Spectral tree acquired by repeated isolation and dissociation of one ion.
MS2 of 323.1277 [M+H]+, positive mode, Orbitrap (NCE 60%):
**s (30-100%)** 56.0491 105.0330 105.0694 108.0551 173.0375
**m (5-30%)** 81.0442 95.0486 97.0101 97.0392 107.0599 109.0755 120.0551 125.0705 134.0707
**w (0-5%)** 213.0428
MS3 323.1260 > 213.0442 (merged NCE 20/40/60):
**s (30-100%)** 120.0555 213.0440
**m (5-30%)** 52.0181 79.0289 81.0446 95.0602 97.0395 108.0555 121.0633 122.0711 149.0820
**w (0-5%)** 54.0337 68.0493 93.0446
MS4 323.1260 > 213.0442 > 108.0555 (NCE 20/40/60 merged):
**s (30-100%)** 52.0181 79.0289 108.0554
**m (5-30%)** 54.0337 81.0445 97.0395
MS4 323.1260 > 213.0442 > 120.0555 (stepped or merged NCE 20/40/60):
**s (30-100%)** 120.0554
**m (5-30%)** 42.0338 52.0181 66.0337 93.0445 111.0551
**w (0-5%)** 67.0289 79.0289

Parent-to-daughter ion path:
C13H19N6O2S+ -(C6H10N2)-> C7H9N4O2S+ -(C2H3NO2S)-> C5H6N3+
C13H19N6O2S+ -(C6H10N2)-> C7H9N4O2S+ -(CH3NO2S)-> C6H6N3+
Formula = C13H18N6O2S
Smiles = Cc1nn(C)c(C)c1S(=O)(=O)NC1CN(c2cnccn2)C1
